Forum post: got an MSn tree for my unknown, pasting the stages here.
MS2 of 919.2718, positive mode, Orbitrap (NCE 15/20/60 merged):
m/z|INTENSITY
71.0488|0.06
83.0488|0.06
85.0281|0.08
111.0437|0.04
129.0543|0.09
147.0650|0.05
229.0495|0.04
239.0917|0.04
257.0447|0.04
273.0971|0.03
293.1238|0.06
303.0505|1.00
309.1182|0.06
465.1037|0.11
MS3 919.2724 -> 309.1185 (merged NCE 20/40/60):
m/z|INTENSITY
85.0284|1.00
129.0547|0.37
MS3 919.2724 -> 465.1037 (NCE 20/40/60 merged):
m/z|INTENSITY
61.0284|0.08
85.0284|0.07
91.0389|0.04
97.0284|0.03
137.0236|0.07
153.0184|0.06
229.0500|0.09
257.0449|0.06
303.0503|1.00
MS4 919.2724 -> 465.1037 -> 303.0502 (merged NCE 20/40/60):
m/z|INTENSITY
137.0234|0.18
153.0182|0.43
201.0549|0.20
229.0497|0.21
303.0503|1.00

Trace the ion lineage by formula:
C39H51O25+ -(C27H30O16)-> C12H21O9+
Adduct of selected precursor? [M+H]+. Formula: C39H50O25. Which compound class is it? Flavonoids / Flavonoid glycosides. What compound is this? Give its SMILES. CC1OC(OCC2OC(Oc3c(-c4ccc(O)c(O)c4)oc4cc(O)cc(O)c4c3=O)C(OC3OC(C)C(O)C(OC4OC(CO)C(O)C(O)C4O)C3O)C(O)C2O)C(O)C(O)C1O. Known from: Monteverdia aquifolia.
